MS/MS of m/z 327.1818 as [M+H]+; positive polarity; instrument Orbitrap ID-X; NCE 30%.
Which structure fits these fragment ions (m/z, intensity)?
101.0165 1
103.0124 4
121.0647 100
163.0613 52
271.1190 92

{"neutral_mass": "326.1743", "precursor_ion": "C18H23N4O2+", "fragments": "271.1190 C14H15N4O2+, 163.0613 C7H7N4O+, 121.0647 C8H9O+", "neutral_losses": "C4H8 (butene) to 271.1190", "formula": "C18H22N4O2", "rdbe": "10", "groups": "methoxy, benzene ring, pyrazole", "smiles": "COc1cccc(Cn2nc(C)c3cnn(C(C)(C)C)c3c2=O)c1"}
